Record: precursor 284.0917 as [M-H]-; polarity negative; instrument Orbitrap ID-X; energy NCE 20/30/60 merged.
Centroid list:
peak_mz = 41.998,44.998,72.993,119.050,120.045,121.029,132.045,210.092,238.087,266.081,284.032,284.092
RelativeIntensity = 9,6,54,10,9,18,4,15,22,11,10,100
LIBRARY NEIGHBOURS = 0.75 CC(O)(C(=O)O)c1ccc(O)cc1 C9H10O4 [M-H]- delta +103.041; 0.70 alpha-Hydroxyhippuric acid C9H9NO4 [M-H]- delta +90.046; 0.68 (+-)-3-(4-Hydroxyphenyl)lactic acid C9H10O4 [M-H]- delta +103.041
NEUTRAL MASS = 285.1001
FORMULA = C16H15NO4
FRAGMENTS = 238.087 C15H12NO2-, 210.092 C14H12NO-, 72.993 C2HO3-
DIAGNOSTIC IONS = 41.998 = cyanate
SMILES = O=C(NC(c1ccccc1)C(O)C(=O)O)c1ccccc1
